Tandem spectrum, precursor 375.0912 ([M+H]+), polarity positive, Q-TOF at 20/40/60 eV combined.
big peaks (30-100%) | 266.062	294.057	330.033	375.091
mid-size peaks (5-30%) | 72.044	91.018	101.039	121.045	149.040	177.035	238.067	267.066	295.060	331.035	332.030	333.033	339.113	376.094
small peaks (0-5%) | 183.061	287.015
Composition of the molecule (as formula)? C19H16ClFN2O3. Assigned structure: Cc1c(C(=O)Nc2cc(C(=O)N(C)C)ccc2Cl)oc2c(F)cccc12. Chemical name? N-[2-chloro-5-(dimethylcarbamoyl)phenyl]-7-fluoro-3-methyl-1-benzofuran-2-carboxamide.
